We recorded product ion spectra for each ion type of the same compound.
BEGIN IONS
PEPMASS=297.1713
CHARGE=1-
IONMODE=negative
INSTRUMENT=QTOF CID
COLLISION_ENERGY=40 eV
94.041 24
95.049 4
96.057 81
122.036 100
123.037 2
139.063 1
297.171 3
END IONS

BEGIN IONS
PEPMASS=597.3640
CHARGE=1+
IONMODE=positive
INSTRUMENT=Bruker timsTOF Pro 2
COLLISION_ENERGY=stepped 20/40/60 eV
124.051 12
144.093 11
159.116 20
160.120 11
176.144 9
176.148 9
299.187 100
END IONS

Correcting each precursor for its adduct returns 298.1786 from 297.1713 as [M-H]-; 298.1784 from 597.3640 as [2M+H]+.
Which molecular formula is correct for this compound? C17H22N4O. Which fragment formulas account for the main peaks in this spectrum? from the [2M+H]+ precursor, 299.187 C17H23N4O+; 176.144 C12H18N+; 159.116 C12H15+; 144.093 C11H12+; 124.051 C5H6N3O+. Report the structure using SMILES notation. Cc1n[nH]c(CC(=O)N2CCCC2c2cccc(C)c2C)n1.
